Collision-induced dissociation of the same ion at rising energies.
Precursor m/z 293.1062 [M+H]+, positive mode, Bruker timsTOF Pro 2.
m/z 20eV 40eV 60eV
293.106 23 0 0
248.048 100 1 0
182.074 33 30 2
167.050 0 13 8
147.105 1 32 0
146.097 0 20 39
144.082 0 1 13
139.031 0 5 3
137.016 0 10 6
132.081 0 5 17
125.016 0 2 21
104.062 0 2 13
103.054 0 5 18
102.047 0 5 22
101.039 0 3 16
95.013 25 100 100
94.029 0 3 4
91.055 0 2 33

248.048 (C13H11ClNO2+) rules the low-energy spectrum, and 95.013 (C5H3O2+) rules the high-energy one.
{"fragments": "248.048 C13H11ClNO2+, 182.074 C10H13ClN+, 147.105 C10H13N+, 146.097 C10H12N+, 144.082 C10H10N+, 132.081 C9H10N+, 125.016 C7H6Cl+, 104.062 C8H8+", "formula": "C15H17ClN2O2", "smiles": "CN(C)CC(NC(=O)c1ccoc1)c1ccc(Cl)cc1", "name": "N-[1-(4-chlorophenyl)-2-(dimethylamino)ethyl]furan-3-carboxamide"}
